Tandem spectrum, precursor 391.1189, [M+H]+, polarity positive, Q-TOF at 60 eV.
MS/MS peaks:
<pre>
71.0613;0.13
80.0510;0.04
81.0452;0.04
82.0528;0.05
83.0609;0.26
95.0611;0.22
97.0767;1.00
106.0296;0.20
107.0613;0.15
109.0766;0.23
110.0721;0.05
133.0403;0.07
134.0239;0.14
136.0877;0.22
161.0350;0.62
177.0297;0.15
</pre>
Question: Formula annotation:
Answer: C16H18N6O4S
Question: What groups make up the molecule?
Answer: secondary amine; sulfonamide; benzene ring; piperazine; imidazole; pyrimidine
Question: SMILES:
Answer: O=S(=O)(c1ccc2[nH]c(=O)[nH]c(=O)c2c1)N1CCNCC1c1nccn1C
Question: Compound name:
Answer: 6-{[2-(1-methyl-1H-imidazol-2-yl)piperazin-1-yl]sulfonyl}-1,2,3,4-tetrahydroquinazoline-2,4-dione
